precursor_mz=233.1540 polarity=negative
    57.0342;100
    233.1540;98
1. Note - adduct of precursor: [M-H]-
2. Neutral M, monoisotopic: 234.1620
3. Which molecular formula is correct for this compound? C15H22O2
4. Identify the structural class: Lipids and lipid-like molecules > Prenol lipids > Sesquiterpenoids
5. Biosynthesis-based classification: Terpenoids > Sesquiterpenoids > Zizaane sesquiterpenoids
6. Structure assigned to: Zizanoic acid
7. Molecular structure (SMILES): C1CC2CC13C(CCC3C(=O)O)C(=C)C2(C)C
8. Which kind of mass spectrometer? Orbitrap ID-X
9. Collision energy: NCE 60
